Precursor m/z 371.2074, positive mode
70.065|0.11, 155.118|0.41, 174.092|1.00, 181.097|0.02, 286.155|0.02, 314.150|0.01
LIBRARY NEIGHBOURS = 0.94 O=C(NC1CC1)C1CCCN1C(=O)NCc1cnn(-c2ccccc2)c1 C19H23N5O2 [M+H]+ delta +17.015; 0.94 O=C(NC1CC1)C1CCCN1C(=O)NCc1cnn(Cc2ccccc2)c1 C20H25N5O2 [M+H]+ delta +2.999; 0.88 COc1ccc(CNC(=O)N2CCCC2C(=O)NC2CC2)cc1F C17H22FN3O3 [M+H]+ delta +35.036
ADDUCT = [M+H]+
FORMULA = C20H26N4O3
DIAGNOSTIC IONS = 70.065 = pyrrolinium (proline/pyrrolidine immonium)
SMILES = O=C(NC1CC1)C1CCCN1C(=O)NCc1ccc(N2CCCC2=O)cc1
INSTRUMENT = Orbitrap ID-X
COLLISION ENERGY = 20% (normalized)
